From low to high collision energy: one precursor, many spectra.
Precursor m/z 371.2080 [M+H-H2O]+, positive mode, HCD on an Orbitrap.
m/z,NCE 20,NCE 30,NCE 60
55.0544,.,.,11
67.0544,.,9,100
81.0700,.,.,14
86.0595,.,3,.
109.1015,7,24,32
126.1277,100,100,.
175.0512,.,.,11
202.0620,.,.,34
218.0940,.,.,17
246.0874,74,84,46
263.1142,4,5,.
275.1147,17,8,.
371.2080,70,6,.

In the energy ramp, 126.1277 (C8H16N+) starts as the base peak and 67.0544 (C5H7+) ends as it.
Annotated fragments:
275.1147 C13H15N4O3+; 246.0874 C12H12N3O3+; 202.0620 C10H8N3O2+; 126.1277 C8H16N+; 109.1015 C8H13+; 81.0700 C6H9+; 67.0544 C5H7+; 55.0544 C4H7+
What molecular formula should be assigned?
C20H28N4O4
In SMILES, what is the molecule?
O=C(NCC1(O)CCCCCC1)Nc1ccc2nc(N3CCOCC3)oc2c1
